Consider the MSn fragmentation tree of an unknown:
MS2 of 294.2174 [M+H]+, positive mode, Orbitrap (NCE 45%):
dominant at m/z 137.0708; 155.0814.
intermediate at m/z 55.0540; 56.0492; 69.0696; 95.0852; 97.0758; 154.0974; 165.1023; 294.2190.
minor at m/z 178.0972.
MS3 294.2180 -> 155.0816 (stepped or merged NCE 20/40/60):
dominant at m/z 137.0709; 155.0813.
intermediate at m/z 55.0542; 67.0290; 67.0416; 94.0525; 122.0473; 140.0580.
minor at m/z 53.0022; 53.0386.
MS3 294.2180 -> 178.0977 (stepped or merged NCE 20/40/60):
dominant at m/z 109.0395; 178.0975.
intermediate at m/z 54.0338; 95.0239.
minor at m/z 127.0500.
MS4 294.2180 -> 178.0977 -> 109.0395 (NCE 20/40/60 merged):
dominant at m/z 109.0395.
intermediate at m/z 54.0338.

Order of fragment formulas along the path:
C16H28N3O2+ -(C7H16O)-> C9H12N3O+
1. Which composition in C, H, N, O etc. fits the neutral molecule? C16H27N3O2
2. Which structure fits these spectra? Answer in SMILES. CCn1nc(C(C)C)cc1C(=O)NC1CCOC(C)(C)C1
